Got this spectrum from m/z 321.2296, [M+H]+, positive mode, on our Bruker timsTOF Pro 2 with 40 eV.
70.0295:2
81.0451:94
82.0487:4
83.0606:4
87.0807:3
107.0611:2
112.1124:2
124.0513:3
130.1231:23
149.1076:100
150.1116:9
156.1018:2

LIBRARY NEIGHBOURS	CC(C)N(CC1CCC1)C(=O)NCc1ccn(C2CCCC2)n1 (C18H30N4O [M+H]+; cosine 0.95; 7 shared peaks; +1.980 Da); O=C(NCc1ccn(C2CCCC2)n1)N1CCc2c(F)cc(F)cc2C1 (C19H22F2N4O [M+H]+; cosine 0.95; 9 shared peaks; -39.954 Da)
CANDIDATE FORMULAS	C17H28N4O2 (+3.4 ppm), C12H29ClN8 (+6.1 ppm), C14H32N4O2S (-7.1 ppm), C12H26F2N8 (-7.9 ppm); 12 CHNOPSFCl formulas within 10 ppm
FORMULA	C17H28N4O2
FRAGMENTS	149.1076 C9H13N2+; 130.1231 C7H16NO+; 124.0513 C5H6N3O+; 83.0606 C4H7N2+; 81.0451 C4H5N2+
SMILES	CCC1(C)CN(C(=O)NCc2ccn(C3CCCC3)n2)CCO1
